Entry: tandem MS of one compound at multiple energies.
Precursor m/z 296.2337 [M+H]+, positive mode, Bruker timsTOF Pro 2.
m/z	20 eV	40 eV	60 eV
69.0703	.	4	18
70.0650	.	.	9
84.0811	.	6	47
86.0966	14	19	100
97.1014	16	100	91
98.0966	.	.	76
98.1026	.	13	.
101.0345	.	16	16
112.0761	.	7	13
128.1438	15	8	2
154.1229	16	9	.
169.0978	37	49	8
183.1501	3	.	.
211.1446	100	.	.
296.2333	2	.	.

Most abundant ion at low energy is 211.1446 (C11H19N2O2+); at high energy it is 86.0966 (C5H12N+).
What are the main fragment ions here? 211.1446 C11H19N2O2+, 169.0978 C8H13N2O2+, 154.1229 C9H16NO+, 128.1438 C8H18N+, 112.0761 C6H10NO+, 101.0345 C3H5N2O2+, 98.0966 C6H12N+, 97.1014 C7H13+
Formula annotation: C16H29N3O2
Give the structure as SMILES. CC1CCC(N(C)C(=O)NCC(=O)N2CCCCC2)CC1
